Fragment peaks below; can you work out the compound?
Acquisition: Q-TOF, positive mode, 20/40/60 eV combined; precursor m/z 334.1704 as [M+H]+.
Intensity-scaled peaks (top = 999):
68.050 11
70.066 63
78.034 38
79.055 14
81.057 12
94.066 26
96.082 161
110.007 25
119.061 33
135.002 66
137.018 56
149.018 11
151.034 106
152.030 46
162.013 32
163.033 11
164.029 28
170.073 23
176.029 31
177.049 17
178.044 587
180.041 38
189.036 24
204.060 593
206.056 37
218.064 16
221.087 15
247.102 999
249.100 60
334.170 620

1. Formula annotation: C16H23N5OS
2. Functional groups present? amide, tertiary amine, aniline nitrogen, pyridine, piperazine, thiazole
3. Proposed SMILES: CC(C)NC(=O)C(C)N1CCN(c2nc3cccnc3s2)CC1
